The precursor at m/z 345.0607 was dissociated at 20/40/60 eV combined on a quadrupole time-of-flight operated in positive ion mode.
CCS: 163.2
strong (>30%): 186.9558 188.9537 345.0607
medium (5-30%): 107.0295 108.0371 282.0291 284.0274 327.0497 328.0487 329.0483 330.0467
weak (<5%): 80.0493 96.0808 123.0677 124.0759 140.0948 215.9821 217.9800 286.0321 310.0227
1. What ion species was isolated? [M+H]+
2. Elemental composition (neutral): C14H18BrFN2O2
3. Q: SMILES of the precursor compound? NC(=O)CC1(O)CCCN(Cc2ccc(F)cc2Br)C1
